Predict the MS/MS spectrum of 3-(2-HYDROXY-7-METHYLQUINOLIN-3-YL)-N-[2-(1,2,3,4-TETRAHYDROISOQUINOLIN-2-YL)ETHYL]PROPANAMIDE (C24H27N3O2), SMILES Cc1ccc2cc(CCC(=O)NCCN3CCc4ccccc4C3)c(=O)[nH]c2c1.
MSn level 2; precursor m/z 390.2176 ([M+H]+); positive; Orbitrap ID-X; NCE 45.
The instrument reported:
w (<5%): 101.107 [C5H13N2+], 177.139 [C11H17N2+] | m (5-30%): 160.112 [C11H14N+], 172.076 [C11H10NO+], 186.091 [C12H12NO+], 213.102 [C13H13N2O+], 214.086 [C13H12NO2+] | s (>30%): 257.128 [C15H17N2O2+]
